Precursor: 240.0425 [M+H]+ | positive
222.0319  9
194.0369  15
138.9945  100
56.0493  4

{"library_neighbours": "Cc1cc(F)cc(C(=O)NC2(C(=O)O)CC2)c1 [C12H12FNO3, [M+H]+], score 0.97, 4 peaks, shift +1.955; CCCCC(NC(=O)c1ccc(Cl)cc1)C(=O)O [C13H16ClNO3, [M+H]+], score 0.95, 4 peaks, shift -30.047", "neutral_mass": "239.0349", "formula": "C11H10ClNO3", "fragments": "222.0319 C11H9ClNO2+, 194.0369 C10H9ClNO+, 138.9945 C7H4ClO+, 56.0493 C3H6N+", "smiles": "c1(C(=O)NC2(C(=O)O)CC2)ccccc1Cl", "instrument": "Orbitrap ID-X", "collision_energy": "NCE 20"}
